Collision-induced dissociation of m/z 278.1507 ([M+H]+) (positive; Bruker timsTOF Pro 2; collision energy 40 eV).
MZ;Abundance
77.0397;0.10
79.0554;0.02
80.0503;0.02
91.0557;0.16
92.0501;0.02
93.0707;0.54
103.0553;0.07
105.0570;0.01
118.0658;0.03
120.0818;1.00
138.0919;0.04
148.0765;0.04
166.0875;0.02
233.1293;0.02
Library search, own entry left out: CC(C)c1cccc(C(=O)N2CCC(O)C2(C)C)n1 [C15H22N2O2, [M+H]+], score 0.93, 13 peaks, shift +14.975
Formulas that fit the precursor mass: C14H19N3O3 (+2.8 ppm), C12H16FN7 (-6.1 ppm), C14H19F4N (-7.0 ppm); 12 CHNOPSFCl formulas within 10 ppm
Top-ranked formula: C14H19N3O3
Which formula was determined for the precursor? C14H20N3O3+
Interpreted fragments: 148.0765 C9H10NO+; 120.0818 C8H10N+; 103.0553 C8H7+; 91.0557 C7H7+
Functional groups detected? amide; alcohol; pyridine; pyrrolidine
Which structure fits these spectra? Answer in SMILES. CC(C)c1cccc(C(=O)N2CCC(O)(C(N)=O)C2)n1
Library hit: 3-hydroxy-1-[6-(propan-2-yl)pyridine-2-carbonyl]pyrrolidine-3-carboxamide
